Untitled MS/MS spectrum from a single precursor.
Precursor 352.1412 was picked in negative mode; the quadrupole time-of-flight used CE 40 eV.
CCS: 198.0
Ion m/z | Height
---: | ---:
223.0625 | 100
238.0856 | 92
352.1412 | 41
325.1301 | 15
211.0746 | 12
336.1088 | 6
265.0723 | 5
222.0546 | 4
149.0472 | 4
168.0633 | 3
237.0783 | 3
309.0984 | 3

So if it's [M-H]-, the molecule itself is 352.1412 + 1.0073 = 353.1485 Da.
Within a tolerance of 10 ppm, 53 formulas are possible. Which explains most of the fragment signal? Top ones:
C14H24FNO8 -0.3 ppm, 92%
C18H19N5O3 -0.9 ppm, 99%
C10H23N7O5S +1.0 ppm, 99%
Tie-break: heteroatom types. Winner C18H19N5O3 (-0.9 ppm, RDBE 12); runner-up C10H23N7O5S needs more element kinds.
Interpreting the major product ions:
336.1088 C17H14N5O3-, loss of CH4
325.1301 C17H17N4O3-, loss of hydrogen cyanide (CHN)
265.0723 C14H9N4O2-, loss of morpholine (C4H9NO)
223.0625 C12H7N4O-, loss of C6H11NO2
149.0472 C6H5N4O-, loss of C12H13NO2
These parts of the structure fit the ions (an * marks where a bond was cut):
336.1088 *c1noc2ncnc(Nc3ccc(CC(=O)N4CCOCC4)cc3)c12
265.0723 *C(=O)Cc1ccc(Nc2ncnc3onc(C)c23)cc1
223.0625 *c1ccc(Nc2ncnc3onc(C)c23)cc1
149.0472 *Nc1ncnc2onc(C)c12
The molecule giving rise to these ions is Cc1noc2ncnc(Nc3ccc(CC(=O)N4CCOCC4)cc3)c12 (C18H19N5O3).
